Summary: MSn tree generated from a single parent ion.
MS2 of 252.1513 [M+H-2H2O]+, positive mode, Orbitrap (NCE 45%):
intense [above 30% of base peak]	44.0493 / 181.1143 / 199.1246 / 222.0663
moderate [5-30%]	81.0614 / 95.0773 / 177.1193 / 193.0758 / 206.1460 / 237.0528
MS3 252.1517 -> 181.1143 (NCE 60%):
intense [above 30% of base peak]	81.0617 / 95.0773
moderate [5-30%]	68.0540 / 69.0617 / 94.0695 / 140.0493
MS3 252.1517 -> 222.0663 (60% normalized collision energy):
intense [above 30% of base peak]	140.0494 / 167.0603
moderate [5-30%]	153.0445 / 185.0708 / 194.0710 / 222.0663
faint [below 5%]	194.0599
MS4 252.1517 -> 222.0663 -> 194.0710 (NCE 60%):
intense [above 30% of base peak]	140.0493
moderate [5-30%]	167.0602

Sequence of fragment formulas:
C11H19BN3O3+ -(C3H5NO)-> C8H14BN2O2+
1. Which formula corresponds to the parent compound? C11H22BN3O5
2. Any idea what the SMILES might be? CC(N)C(=O)N1CC(CCCB(O)O)C(N)(C(=O)O)C1
3. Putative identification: Numidargistat
